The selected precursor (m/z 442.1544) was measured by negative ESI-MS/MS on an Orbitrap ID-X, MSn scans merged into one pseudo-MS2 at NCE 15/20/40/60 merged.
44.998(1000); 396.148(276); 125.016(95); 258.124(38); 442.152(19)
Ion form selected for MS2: [M+HCOO]-
Which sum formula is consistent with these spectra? C22H24ClN3O2
Identify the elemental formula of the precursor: C23H25ClN3O4-
2D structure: CN1C(=O)C2CCCCN2c2ccc(C(=O)NCCc3ccc(Cl)cc3)cc21
Any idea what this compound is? N-[2-(4-CHLOROPHENYL)ETHYL]-5-METHYL-6-OXO-5H,6H,6AH,7H,8H,9H,10H-PYRIDO[1,2-A]QUINOXALINE-3-CARBOXAMIDE
